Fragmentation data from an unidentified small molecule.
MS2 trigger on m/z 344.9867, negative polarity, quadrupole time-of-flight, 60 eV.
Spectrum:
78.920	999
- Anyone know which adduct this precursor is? [M-H]-
- Molecular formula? C15H11BrN2O3
- Compound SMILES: Cc1ccc(-c2ncco2)cc1NC(=O)c1ccc(Br)o1
